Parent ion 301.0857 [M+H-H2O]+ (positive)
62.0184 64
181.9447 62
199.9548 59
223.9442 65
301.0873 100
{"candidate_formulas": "C11H24FO3PS2 (+0.4 ppm), C20H14O4 (-0.7 ppm), C15H14F4O3 (+3.4 ppm), C13H16F6S (+4.1 ppm), C21H10N4 (-4.9 ppm); 40 CHNOPSFCl formulas within 5 ppm", "formula": "C20H14O4", "precursor_ion": "C20H13O3+", "instrument": "Orbitrap ID-X", "collision_energy": "NCE 20%"}
